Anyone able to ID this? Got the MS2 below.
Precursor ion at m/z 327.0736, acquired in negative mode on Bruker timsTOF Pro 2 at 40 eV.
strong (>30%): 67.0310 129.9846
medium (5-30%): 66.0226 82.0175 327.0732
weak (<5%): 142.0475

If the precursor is [M-H]-, then M = 327.0736 + 1.0073 = 328.0809 Da.
Mass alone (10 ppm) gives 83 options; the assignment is C13H14F2N4O2S, error +1.0 ppm, RDBE 8.
So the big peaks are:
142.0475 C7H6F2N-, loss of C6H7N3O2S
129.9846 C3H2N2O2S-, loss of C10H11F2N2
66.0226 C3H2N2-, loss of C10H11F2N2O2S
Substructures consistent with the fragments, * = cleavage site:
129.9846 *S(=O)(=O)c1cn[nH]c1
66.0226 *c1cn[nH]c1
What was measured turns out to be O=S(=O)(NC1CCN(c2ccc(F)cc2F)C1)c1cn[nH]c1, i.e. C13H14F2N4O2S.
